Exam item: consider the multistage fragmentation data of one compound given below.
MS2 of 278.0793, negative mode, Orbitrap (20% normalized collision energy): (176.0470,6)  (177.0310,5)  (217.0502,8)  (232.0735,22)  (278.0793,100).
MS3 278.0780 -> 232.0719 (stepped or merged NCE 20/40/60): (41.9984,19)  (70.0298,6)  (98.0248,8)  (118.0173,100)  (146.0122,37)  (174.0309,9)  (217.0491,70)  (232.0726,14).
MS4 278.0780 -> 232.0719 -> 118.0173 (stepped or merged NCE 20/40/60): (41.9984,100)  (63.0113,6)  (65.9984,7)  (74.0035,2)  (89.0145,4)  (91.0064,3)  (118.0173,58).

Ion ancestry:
C12H12N3O5- -(CH2O2)-> C11H10N3O3- -(C5H8NO2)-> C6H2N2O-
adduct	[M-H]-
formula	C12H13N3O5
smiles	n1oc2ncc(C(=O)NCC(C)(O)C(=O)O)cc2c1C
